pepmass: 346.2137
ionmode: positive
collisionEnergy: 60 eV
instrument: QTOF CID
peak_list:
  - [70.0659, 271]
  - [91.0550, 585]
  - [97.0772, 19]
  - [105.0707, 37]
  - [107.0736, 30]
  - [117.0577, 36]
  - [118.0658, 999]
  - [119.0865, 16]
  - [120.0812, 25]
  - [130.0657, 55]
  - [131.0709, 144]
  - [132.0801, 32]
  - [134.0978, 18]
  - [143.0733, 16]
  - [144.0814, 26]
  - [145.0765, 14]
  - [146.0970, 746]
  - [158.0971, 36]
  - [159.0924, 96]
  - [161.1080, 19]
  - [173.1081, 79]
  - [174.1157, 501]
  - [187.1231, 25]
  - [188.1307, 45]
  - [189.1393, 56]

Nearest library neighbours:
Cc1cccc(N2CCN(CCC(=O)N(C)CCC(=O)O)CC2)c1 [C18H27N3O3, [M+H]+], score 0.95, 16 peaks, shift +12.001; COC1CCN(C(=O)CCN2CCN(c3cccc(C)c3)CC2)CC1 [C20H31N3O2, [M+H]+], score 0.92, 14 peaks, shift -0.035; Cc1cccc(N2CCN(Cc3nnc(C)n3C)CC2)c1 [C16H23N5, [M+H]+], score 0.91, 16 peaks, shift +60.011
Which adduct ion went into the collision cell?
[M+H]+
Candidate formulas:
C19H27N3O3 (+3.4 ppm), C12H24FN9O2 (+7.9 ppm), C24H27NO (-8.2 ppm); 26 CHNOPSFCl formulas within 10 ppm
Give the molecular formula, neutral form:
C19H27N3O3
Can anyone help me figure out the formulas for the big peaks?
174.1157 C11H14N2+, 146.0970 C10H12N+, 118.0658 C8H8N+, 91.0550 C7H7+, 70.0659 C4H8N+
Diagnostic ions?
70.0659 = pyrrolinium (proline/pyrrolidine immonium)
Best-matching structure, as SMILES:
Cc1cccc(N2CCN(CCC(=O)N3CCCC3C(=O)O)CC2)c1
What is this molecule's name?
(2R)-1-{3-[4-(3-methylphenyl)piperazin-1-yl]propanoyl}pyrrolidine-2-carboxylic acid
